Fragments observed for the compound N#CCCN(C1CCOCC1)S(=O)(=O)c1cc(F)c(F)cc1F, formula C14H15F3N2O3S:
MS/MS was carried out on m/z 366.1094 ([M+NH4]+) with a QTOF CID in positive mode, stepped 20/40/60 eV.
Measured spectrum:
high, above 30% of base peak: [85.065]
mid, 5-30%: [67.053 147.062 265.025 266.998 331.070]
CCS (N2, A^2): 178.2
